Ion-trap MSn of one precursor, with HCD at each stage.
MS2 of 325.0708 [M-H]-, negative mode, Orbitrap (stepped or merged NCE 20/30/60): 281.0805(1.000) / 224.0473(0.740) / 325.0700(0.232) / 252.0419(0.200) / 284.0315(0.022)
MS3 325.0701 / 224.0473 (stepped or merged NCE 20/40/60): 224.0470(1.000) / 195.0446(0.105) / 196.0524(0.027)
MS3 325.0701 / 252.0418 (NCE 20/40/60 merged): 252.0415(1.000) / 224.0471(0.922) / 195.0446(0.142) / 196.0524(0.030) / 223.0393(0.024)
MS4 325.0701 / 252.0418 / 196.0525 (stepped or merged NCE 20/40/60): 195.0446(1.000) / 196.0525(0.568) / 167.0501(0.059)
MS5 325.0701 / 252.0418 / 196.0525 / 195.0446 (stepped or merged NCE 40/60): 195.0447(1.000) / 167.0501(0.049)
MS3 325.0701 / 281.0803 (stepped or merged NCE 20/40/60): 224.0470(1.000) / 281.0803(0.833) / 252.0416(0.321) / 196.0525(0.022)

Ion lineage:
C18H13O6-, minus C4H5O3 gives C14H8O3-
C18H13O6-, minus C3H5O2 gives C15H8O4-, minus C2O2 gives C13H8O2-, minus H gives C13H7O2-
C18H13O6-, minus CO2 gives C17H13O4-
Formula	C18H14O6
Class	Anthracenes / Anthracenecarboxylic acids and derivatives
Smiles	CCCc1c(C(=O)O)cc2c(c1O)C(=O)c1c(O)cccc1C2=O
